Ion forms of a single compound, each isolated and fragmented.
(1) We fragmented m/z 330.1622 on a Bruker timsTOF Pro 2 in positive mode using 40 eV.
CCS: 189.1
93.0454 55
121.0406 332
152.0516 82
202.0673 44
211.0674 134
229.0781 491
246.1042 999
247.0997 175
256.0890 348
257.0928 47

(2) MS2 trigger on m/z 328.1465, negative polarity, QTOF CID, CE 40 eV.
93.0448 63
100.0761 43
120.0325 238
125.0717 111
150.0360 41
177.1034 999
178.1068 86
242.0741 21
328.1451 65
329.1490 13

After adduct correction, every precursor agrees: 329.1549 from 330.1622 as [M+H]+, 329.1538 from 328.1465 as [M-H]-.
Chemical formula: C18H20FN3O2
Note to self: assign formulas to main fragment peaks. from the [M+H]+ precursor, 256.0890 C14H11FN3O+, 246.1042 C13H13FN3O+, 229.0781 C13H10FN2O+, 211.0674 C13H8FN2+, 152.0516 C8H7FNO+
What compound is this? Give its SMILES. c1(NC(=O)c2ccc(NC(=O)C(C)(C)C)nc2)ccc(F)c(C)c1
